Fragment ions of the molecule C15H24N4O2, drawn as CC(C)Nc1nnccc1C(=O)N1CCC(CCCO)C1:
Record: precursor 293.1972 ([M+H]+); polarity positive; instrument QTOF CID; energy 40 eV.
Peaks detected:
strong (>30%): 124.0512 130.1233 251.1511
medium (5-30%): 97.0402 112.1128 122.0356 128.1078 166.0986
